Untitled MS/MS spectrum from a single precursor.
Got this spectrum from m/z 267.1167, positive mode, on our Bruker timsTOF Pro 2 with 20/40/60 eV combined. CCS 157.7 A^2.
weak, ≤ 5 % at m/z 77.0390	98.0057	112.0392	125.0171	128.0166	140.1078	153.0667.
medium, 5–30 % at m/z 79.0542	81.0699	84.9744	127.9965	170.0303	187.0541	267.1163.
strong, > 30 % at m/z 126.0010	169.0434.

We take [M+H]+, so the intact neutral weighs 267.1167 - 1.0073 = 266.1094 Da.
Of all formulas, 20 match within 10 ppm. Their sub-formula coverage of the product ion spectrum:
C13H18N2O2S +2.0 ppm, 87%
C8H19ClN6S +5.2 ppm, 83%
C10H16F2N2O4 +6.1 ppm, 78%
Fragment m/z 140.1078 (C8H14NO+) is derivable from C13H18N2O2S only; C8H19ClN6S lacks the atoms for it.
We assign C13H18N2O2S, which fits the MS/MS peaks best (+2.0 ppm; RDBE = 6).
Proposed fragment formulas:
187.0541 C7H11N2O2S+, loss of C6H8
169.0434 C7H9N2OS+, loss of C6H10O
126.0010 C5H4NOS+, loss of C8H15NO
81.0699 C6H9+, loss of C7H10N2O2S
79.0542 C6H7+, loss of C7H12N2O2S
Here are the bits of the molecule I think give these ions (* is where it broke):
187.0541 *OCCN(*)C(=O)c1csnc1C
169.0434 *CCN(*)C(=O)c1csnc1C
126.0010 *C(=O)c1csnc1C
81.0699 *CC1(*)CCCC1
So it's Cc1nscc1C(=O)N1CCOCC12CCCC2, which fits C13H18N2O2S.
